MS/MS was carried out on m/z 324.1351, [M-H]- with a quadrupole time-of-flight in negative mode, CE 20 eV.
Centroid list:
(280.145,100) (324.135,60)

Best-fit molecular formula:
C18H19N3O3
Structure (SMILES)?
O=C(O)c1ccc2c(c1)CN(C(=O)c1ccnn1C1CCCC1)C2
